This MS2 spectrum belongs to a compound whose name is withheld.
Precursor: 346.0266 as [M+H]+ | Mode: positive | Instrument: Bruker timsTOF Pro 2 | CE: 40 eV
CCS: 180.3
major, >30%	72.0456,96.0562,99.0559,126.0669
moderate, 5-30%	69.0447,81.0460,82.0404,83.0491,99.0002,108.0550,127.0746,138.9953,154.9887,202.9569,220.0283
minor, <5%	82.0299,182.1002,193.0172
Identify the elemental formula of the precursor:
C12H13ClN3O5S+
Peak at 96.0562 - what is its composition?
C4H6N3+
Formula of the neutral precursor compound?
C12H12ClN3O5S
Structure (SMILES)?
O=C(O)c1ccc(S(=O)(=O)Nc2cnn(CCO)c2)cc1Cl
